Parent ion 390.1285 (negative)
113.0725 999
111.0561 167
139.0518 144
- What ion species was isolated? [M+HCOO]-
- Which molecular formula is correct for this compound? C15H18F3N3O3
- Groups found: amide, methoxy, urea, benzene ring, trifluoromethyl
- Candidate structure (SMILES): COc1ccc(CNC(=O)NCC(=O)NC2CC2)c(C(F)(F)F)c1
- Instrument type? Bruker timsTOF Pro 2
- CE: 40 eV
- Collision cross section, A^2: 187.5
